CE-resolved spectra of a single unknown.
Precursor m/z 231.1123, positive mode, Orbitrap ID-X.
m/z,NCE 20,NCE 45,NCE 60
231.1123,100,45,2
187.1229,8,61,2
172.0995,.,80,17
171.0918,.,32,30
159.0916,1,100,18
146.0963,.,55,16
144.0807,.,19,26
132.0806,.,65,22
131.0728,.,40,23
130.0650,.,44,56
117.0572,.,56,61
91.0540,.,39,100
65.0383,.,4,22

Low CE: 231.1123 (C13H15N2O2+) most intense. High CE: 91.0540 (C7H7+) most intense.
Question: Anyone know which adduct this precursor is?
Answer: [M+H]+
Question: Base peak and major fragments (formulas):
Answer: 187.1229 C12H15N2+; 172.0995 C11H12N2+; 171.0918 C11H11N2+; 159.0916 C10H11N2+; 91.0540 C7H7+
Question: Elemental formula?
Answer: C13H14N2O2
Question: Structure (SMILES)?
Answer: OC(=O)c1cnn(-c2ccc(C)cc2)c1CC
